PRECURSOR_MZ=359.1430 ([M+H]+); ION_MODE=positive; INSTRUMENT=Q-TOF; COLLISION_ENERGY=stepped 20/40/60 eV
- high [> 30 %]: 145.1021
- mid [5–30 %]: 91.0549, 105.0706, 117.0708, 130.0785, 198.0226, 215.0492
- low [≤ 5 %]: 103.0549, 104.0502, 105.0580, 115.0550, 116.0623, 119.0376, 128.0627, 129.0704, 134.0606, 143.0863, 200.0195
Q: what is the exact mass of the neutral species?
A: 358.1351
Q: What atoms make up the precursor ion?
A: C19H23N2O3S+
Q: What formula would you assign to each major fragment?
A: 198.0226 C8H8NO3S+, 145.1021 C11H13+, 117.0708 C9H9+
Q: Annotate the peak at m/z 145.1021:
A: C11H13+
Q: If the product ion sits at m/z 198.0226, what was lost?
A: C11H15N
Q: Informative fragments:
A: 91.0549 = benzyl/tropylium
Q: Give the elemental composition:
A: C19H22N2O3S
Q: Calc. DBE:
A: 10
Q: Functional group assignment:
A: amide, aniline nitrogen, sulfonamide, benzene ring
Q: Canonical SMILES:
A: CC1(C)CC(NC(=O)c2ccccc2NS(C)(=O)=O)c2ccccc21
